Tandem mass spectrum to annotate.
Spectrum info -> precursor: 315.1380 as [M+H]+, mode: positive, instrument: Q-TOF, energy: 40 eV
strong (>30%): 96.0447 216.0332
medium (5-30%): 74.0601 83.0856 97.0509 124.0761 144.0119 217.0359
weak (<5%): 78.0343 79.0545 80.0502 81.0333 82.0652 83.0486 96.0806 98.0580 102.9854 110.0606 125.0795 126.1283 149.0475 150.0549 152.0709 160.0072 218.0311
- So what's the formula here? C14H22N2O4S
- Connectivity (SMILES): Cc1cc(CS(=O)(=O)C(C)C(=O)NC2CCCCC2)no1
- Name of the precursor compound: N-cyclohexyl-2-[(5-methyl-1,2-oxazol-3-yl)methanesulfonyl]propanamide
